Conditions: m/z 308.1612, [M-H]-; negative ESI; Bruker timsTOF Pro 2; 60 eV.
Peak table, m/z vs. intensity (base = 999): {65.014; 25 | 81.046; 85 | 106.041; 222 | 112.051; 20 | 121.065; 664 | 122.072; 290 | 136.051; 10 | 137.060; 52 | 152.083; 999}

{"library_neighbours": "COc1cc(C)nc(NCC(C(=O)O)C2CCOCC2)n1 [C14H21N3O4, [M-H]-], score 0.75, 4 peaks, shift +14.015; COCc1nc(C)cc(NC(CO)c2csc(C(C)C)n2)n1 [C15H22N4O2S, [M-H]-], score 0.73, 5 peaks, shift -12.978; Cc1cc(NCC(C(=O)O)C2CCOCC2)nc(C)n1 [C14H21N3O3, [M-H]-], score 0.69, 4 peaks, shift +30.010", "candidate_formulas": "C15H23N3O4 (-1.2 ppm), C15H29ClFNS (-2.8 ppm), C16H19N7 (-5.6 ppm), C13H28FN3S2 (-7.7 ppm); 20 CHNOPSFCl formulas within 10 ppm", "formula": "C15H23N3O4", "rdbe": "6", "smiles": "COCc1nc(C)cc(NCC(C(=O)O)C2CCOCC2)n1"}
